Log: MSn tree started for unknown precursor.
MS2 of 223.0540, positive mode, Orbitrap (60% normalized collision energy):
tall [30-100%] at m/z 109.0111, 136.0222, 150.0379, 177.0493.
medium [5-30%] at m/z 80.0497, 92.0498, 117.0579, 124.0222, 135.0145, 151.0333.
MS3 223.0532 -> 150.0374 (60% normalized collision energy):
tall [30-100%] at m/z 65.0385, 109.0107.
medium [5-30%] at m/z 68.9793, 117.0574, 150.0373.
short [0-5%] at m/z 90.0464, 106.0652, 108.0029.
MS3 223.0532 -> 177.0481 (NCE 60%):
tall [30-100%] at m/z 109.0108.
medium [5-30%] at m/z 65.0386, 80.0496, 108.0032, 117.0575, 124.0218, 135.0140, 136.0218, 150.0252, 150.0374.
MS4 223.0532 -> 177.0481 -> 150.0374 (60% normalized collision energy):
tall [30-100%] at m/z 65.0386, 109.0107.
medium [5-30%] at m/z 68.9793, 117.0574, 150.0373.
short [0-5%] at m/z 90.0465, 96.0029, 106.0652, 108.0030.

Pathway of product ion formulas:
C10H11N2O2S+ -(CH2O2)-> C9H9N2S+ -(CHN)-> C8H8NS+
{"adduct": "[M+H]+", "formula": "C10H10N2O2S", "name": "1-methyl-4-(2-methyl-1,3-thiazol-4-yl)-1H-pyrrole-2-carboxylic acid", "smiles": "Cc1nc(-c2cc(C(=O)O)n(C)c2)cs1"}
